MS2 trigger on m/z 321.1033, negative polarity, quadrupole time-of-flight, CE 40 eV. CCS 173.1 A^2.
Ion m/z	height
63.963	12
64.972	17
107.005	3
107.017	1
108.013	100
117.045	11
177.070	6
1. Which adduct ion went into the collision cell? [M-H]-
2. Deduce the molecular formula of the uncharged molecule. C14H18N4O3S
3. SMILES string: CCNS(=O)(=O)C1CCN(C(=O)c2cnn3ccccc23)C1
